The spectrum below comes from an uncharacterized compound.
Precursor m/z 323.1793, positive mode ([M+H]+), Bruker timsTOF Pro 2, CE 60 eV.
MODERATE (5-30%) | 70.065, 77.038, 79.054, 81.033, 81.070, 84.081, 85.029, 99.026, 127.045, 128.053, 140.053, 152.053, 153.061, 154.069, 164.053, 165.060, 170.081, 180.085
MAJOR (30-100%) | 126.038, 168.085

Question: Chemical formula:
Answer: C17H26N2O2S
Question: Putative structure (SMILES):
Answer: CCc1csc(C2CCCN(C(=O)CCC3CCCO3)C2)n1
